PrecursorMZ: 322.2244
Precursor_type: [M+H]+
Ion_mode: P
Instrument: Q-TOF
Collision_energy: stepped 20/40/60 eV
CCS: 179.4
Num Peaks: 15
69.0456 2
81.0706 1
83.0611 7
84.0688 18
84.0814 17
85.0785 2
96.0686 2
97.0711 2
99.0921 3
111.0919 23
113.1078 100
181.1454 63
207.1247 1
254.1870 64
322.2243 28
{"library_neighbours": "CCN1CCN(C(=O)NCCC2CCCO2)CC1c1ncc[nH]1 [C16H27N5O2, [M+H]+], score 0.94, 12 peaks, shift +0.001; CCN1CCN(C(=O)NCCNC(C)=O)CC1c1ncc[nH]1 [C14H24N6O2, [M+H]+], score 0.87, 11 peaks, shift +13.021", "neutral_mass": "321.2165", "formula": "C16H27N5O2", "name": "4-ethyl-3-(1H-imidazol-2-yl)-N-[(oxan-2-yl)methyl]piperazine-1-carboxamide", "smiles": "C1CCC(CNC(=O)N2CCN(CC)C(c3ncc[nH]3)C2)OC1"}
